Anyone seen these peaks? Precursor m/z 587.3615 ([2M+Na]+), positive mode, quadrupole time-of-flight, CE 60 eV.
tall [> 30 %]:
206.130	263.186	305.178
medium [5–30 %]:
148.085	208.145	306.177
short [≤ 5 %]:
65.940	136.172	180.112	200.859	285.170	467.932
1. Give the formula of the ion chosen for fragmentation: C28H46F2N8NaO2+
2. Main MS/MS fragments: 263.186 C14H23N4O+, 208.145 C11H18N3O+, 148.085 C6H11N3Na+
3. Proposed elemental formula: C14H23FN4O
4. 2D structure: COCc1nc(C)cc(N2CCN(CCCF)CC2)n1
